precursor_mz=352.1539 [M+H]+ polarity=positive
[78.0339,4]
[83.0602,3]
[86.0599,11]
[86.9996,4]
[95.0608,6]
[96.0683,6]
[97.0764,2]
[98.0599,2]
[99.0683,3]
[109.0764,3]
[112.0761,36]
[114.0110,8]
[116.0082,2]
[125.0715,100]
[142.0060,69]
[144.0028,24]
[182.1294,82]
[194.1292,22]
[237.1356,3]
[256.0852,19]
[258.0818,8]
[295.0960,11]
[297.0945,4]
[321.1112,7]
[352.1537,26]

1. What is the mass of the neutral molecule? 351.1462
2. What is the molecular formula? C16H22ClN5O2
3. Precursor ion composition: C16H23ClN5O2+
4. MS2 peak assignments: 295.0960 C13H16ClN4O2+; 256.0852 C11H15ClN3O2+; 194.1292 C10H16N3O+; 182.1294 C9H16N3O+; 142.0060 C6H5ClNO+; 125.0715 C6H9N2O+; 112.0761 C6H10NO+; 86.0599 C4H8NO+
5. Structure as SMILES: CN1CCOC(CNC(=O)c2cc(Cl)cn2C)C1c1ccnn1C
6. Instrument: Bruker timsTOF Pro 2
7. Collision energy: stepped 20/40/60 eV
8. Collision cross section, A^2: 184.3
